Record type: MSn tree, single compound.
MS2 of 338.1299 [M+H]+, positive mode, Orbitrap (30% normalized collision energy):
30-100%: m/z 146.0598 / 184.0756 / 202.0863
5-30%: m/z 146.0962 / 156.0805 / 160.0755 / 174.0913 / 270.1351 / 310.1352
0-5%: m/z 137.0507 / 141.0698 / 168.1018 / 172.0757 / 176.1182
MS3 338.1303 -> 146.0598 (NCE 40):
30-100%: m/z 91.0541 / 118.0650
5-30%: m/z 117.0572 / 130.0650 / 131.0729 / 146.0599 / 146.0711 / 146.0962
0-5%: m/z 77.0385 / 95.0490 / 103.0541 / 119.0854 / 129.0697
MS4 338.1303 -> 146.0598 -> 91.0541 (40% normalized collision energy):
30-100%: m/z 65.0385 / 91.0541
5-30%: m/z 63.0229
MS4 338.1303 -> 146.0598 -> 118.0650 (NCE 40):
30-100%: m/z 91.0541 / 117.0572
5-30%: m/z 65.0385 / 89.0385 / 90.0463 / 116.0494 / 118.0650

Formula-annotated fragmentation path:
C19H17FN3O2+ -(C10H9FN2O)-> C9H8NO+ -(C2HNO)-> C7H7+
C19H17FN3O2+ -(C10H9FN2O)-> C9H8NO+ -(CO)-> C8H8N+
formula: C19H16FN3O2
smiles: C1C(=O)Nc2ccc(CCCc3nc(-c4ccc(F)cc4)no3)cc21
